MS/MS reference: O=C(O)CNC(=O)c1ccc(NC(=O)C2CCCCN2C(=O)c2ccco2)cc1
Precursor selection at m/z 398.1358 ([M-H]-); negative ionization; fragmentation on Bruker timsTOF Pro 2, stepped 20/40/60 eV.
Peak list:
92.0516/73(C6H6N-) 118.0305/44(C7H4NO-) 147.0568/35(C8H7N2O-) 149.0722/146(C8H9N2O-) 152.0716/87(C8H10NO2-) 158.0614/23(C10H8NO-) 175.0509/40(C9H7N2O2-) 178.0882/56(C10H12NO2-) 180.0668/55(C9H10NO3-) 229.0986/58(C13H13N2O2-) 243.1137/63(C14H15N2O2-) 286.1211/160(C15H16N3O3-) 297.1254/35(C17H17N2O3-) 354.1468/176(C19H20N3O4-) 398.1366/999(C20H20N3O6-)
Ion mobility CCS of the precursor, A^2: 199.9
